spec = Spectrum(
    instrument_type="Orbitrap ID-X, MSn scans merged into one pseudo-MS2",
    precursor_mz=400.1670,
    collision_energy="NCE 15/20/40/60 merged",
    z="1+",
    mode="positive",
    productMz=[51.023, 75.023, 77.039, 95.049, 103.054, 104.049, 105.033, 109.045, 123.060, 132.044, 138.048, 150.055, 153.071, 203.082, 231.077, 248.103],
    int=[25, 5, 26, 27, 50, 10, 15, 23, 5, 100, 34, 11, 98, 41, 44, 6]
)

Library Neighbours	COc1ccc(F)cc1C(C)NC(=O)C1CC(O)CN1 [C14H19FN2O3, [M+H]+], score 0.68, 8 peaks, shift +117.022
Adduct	[M+H]+
Formula	C21H22FN3O4
Fragments	231.077 C12H11N2O3+; 203.082 C11H11N2O2+; 153.071 C9H10FO+; 132.044 C8H6NO+; 103.054 C8H7+
Diagnostic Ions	109.045 = fluorobenzyl; 77.039 = phenyl
Groups	amide; methoxy; benzene ring; pyrimidine; aryl fluoride
Smiles	CCn1c(=O)c2ccccc2n(CC(=O)NC(C)c2cc(F)ccc2OC)c1=O
